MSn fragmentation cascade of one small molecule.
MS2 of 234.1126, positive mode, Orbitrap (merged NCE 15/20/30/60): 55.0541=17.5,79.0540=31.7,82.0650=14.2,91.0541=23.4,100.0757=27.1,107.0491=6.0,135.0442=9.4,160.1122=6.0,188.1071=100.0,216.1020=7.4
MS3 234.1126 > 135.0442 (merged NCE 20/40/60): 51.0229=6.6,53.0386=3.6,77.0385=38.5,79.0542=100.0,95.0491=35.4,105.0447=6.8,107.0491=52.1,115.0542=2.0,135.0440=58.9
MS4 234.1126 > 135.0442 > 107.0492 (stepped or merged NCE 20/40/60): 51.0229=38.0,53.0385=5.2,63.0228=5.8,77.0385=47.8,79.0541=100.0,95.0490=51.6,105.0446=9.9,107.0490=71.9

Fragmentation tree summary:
C13H16NO3+ -(C5H9NO)-> C8H7O2+ -(CO)-> C7H7O+
By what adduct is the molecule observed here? [M+H]+. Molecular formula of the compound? C13H15NO3. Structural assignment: O=C(O)C(c1ccccc1)N1CCCCC1=O.
